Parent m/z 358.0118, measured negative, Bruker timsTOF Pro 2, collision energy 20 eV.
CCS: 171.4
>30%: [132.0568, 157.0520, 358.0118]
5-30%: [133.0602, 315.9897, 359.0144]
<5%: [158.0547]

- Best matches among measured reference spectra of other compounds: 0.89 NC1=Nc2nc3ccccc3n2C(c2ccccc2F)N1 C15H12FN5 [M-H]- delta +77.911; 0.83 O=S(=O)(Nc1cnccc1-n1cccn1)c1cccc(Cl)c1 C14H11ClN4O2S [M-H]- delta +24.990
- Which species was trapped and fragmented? [M-H]-
- Molecular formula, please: C15H11BrFN5
- Top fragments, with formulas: 315.9897 C14H8BrFN3-, 157.0520 C8H5N4-
- Elucidated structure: NC1=Nc2nc3ccccc3n2C(c2ccc(F)c(Br)c2)N1
- Compound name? 13-(3-bromo-4-fluorophenyl)-1,8,10,12-tetraazatricyclo[7.4.0.0,2,7]trideca-2,4,6,8,10-pentaen-11-amine
